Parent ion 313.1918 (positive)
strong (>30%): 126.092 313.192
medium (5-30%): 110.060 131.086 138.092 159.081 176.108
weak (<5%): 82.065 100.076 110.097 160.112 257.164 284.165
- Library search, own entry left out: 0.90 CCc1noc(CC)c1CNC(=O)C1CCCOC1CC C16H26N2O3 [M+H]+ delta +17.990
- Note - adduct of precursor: [M+H]+
- If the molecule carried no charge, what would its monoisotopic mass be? 312.1838
- Candidate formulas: C19H24N2O2 (+2.4 ppm), C17H29O3P (-2.9 ppm), C14H25ClN6 (+5.1 ppm), C11H29ClN6S (-5.7 ppm), C12H29N2O5P (+10.0 ppm); 26 CHNOPSFCl formulas within 10 ppm
- Molecular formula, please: C19H24N2O2
- What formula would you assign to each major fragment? 284.165 C18H22NO2+, 176.108 C11H14NO+, 159.081 C11H11O+, 138.092 C8H12NO+, 131.086 C10H11+, 126.092 C7H12NO+, 110.060 C6H8NO+
- Write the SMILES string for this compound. CCc1noc(CC)c1CNC(=O)C1CCc2ccccc2C1
- Instrument: Bruker timsTOF Pro 2
- Energy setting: 20 eV
- CCS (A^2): 172.6
